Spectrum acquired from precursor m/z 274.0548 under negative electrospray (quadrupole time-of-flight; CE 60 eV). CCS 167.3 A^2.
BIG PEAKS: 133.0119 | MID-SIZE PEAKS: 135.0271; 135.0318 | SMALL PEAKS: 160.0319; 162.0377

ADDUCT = [M-H]-
FORMULA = C14H13NO3S
SMILES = O=C(O)C1CC(=O)N(Cc2csc3ccccc23)C1
